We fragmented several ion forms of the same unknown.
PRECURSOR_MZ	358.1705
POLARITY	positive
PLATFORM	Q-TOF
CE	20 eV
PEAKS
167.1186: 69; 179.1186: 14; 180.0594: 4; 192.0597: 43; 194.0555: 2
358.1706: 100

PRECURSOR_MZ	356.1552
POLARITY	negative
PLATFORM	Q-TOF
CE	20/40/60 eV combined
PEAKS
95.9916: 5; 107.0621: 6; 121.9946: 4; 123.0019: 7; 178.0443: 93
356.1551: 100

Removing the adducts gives 357.1632 from 358.1705 as [M+H]+; 357.1625 from 356.1552 as [M-H]-.
1. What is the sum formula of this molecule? C18H23N5OS
2. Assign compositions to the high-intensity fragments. from the [M+H]+ precursor, 192.0597 C9H10N3S+; 180.0594 C8H10N3S+; 179.1186 C10H15N2O+; 167.1186 C9H15N2O+
3. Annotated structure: CCc1nc(NCC2CCOC2c2ccnn2CC)c2ccsc2n1
